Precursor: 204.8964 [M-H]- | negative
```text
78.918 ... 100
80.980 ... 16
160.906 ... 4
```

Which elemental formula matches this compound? C5H3BrO2S
Major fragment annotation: 80.980 C4HS-, 78.918 Br-
Substructure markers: 78.918 = bromide
What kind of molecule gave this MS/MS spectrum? Thiophenes / Thiophene carboxylic acids and derivatives
Substructures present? carboxylic acid; thiophene; aryl bromide
Connectivity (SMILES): O=C(O)c1ccc(Br)s1
Instrument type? Orbitrap ID-X
Collision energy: 60% (normalized)
